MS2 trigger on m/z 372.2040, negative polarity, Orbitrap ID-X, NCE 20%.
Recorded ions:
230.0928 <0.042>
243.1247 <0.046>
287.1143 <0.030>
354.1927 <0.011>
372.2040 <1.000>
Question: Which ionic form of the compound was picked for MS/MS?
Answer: [M-H]-
Question: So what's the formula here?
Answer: C19H27N5O3
Question: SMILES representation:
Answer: Cc1nn(C)c2[nH]c(=O)c(CCC(=O)NCC(=O)N3CCCCC3)c(C)c12
